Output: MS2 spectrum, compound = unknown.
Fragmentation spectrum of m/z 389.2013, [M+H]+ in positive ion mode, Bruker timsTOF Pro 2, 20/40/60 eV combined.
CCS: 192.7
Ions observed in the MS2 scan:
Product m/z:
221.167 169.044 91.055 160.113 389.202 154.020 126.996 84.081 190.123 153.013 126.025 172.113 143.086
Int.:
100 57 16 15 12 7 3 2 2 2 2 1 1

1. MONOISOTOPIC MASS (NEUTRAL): 388.1933
2. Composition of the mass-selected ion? C20H29N4O2S+
3. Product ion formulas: 221.167 C13H21N2O+; 169.044 C7H9N2OS+; 91.055 C7H7+
4. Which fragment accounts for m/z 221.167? C13H21N2O+
5. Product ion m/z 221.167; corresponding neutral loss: C7H8N2OS
6. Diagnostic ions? 91.055 = benzyl/tropylium
7. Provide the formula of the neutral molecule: C20H28N4O2S
8. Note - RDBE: 9
9. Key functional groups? alcohol, tertiary amine, urea, benzene ring, pyrrolidine, thiazole
10. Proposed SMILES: c1(C(C)C)cnc(NC(=O)N(C)CC2(O)CCN(Cc3ccccc3)C2)s1
11. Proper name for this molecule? 1-[(1-benzyl-3-hydroxypyrrolidin-3-yl)methyl]-1-methyl-3-[5-(propan-2-yl)-1,3-thiazol-2-yl]urea
